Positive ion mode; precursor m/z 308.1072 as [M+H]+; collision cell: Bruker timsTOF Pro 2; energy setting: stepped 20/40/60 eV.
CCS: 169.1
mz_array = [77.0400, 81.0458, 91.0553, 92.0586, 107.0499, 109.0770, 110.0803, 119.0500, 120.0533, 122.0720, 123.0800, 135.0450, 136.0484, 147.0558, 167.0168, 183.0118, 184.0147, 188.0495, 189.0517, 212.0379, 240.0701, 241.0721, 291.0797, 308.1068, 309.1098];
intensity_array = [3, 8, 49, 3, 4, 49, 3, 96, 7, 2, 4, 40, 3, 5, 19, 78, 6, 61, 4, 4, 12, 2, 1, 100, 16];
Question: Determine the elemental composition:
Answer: C14H17N3O3S
Question: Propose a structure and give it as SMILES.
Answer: O=S(=O)(NCCCn1cccn1)c1ccc2c(c1)CCO2
